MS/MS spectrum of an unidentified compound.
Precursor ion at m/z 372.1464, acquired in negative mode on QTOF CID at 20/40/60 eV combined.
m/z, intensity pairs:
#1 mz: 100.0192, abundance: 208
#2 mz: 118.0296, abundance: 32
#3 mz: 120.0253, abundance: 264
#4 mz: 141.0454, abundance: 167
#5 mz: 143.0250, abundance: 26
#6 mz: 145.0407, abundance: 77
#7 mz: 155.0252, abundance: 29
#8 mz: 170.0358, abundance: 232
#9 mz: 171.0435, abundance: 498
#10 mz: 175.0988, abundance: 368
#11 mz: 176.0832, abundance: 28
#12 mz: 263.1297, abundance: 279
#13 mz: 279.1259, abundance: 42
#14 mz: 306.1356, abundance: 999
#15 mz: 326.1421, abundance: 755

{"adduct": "[M+HCOO]-", "formula": "C17H18FN5O", "smiles": "c1c(C#N)ccc(CNC(=O)NCc2cccnc2N(C)C)c1F", "name": "1-[(4-cyano-2-fluorophenyl)methyl]-3-{[2-(dimethylamino)pyridin-3-yl]methyl}urea"}
